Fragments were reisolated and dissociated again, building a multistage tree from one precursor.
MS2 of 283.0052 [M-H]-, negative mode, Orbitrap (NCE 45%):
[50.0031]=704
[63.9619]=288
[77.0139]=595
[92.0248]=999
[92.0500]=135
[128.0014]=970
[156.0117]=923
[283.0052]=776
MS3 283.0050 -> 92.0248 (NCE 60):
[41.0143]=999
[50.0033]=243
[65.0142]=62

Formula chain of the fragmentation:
C10H8ClN4O2S- -(C6H6ClNO2S)-> C4H2N3-
- Which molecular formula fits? C10H9ClN4O2S
- Is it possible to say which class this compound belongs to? Benzene and substituted derivatives / Benzenesulfonamides
- Putative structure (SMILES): Nc1ccc(S(=O)(=O)Nc2ccc(Cl)nn2)cc1
- Compound: Sulfachloropyridazine
